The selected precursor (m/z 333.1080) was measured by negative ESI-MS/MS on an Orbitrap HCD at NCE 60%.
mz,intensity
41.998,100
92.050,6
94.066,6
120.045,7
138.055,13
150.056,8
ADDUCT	[M-H]-
FORMULA	C16H18N2O6
SMILES	COc1cccc(C(=O)NC2CC(N)(C(=O)O)C3C(C(=O)O)C23)c1
